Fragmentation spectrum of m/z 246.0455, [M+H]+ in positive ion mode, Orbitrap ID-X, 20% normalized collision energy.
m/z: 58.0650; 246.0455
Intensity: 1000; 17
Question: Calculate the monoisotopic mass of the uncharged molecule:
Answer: 245.0374
Question: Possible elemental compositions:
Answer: C6H10ClF2N3O3 (+1.4 ppm), C8H12N3O2PS (-2.3 ppm), C11H13Cl2NO (+3.3 ppm), C10H13ClNO2P (+4.0 ppm); 12 CHNOPSFCl formulas within 5 ppm
Question: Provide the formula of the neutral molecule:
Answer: C11H13Cl2NO
Question: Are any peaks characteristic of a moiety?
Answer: 58.0650 = dimethyliminium
Question: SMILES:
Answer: CN(C)CCC(=O)c1ccc(Cl)c(Cl)c1
